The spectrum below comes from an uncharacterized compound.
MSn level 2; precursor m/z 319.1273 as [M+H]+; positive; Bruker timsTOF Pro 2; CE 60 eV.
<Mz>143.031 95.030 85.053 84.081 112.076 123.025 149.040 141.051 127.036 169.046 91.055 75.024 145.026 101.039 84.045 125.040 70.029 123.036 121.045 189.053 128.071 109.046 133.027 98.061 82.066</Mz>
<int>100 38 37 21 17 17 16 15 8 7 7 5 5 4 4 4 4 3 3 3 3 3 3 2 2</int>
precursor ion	C14H18F3N2O3+
fragments	143.031 C7H5F2O+, 85.053 C4H7NO+, 84.081 C5H10N+
formula	C14H17F3N2O3
groups	amide; tertiary amine; benzene ring; morpholine; trifluoromethyl
smiles	C1CN(CCOc2ccccc2C(F)(F)F)C(C(N)=O)CO1
